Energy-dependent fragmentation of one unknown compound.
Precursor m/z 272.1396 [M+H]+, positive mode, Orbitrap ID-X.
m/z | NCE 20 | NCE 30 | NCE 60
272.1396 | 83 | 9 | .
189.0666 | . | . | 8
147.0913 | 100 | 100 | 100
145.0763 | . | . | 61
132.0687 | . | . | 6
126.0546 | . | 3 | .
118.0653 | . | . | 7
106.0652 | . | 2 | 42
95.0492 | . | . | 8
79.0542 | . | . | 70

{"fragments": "147.0913 C9H11N2+; 145.0763 C9H9N2+; 106.0652 C7H8N+", "formula": "C15H17N3O2", "smiles": "c1nc(C)nc2c1C(NC(=O)Cc1ccco1)CCC2"}
